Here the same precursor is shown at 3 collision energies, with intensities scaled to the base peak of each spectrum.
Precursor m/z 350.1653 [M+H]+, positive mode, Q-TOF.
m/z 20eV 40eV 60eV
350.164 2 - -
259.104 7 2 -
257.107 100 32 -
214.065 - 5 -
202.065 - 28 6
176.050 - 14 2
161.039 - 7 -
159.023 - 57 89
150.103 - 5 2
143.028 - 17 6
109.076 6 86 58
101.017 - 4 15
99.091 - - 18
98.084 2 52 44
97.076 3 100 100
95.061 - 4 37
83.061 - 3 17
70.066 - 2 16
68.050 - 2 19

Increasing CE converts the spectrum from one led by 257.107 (C10H17N4O2S+) to one led by 97.076 (C5H9N2+).
Question: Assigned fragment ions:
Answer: 257.107 C10H17N4O2S+; 202.065 C7H12N3O2S+; 159.023 C5H7N2O2S+; 143.028 C5H7N2OS+; 109.076 C6H9N2+; 101.017 C3H5N2S+; 98.084 C5H10N2+; 97.076 C5H9N2+
Question: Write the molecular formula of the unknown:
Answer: C16H23N5O2S
Question: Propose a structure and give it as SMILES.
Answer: Cc1nc(S(=O)(=O)N2CCN(CCc3ccncc3)CC2)cn1C
